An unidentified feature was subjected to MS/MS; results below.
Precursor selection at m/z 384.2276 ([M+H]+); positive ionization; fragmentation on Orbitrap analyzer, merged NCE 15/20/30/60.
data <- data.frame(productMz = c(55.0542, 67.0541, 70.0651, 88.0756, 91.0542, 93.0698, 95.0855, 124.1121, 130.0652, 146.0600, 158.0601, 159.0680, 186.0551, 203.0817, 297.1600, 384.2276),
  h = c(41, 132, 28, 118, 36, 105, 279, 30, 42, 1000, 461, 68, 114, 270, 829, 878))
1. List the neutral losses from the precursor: C4H9NO (morpholine) to 297.1600
2. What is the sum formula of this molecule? C22H29N3O3
3. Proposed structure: O=C(Cn1ccc(=O)c2ccccc21)NCC1(N2CCOCC2)CCCCC1
